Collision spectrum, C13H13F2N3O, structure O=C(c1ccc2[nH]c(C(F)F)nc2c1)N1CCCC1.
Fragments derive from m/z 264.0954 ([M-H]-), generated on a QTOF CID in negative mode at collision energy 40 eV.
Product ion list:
127.030 86 C8H3N2-
141.046 5
166.035 7 C8H4F2N2-
168.020 3 C9H2N3O-
168.057 4
194.036 6
196.052 3 C11H6N3O-
197.072 4 C12H9N2O-
224.083 15 C13H10N3O-
244.090 100 C13H11FN3O-
264.095 16 C13H12F2N3O-
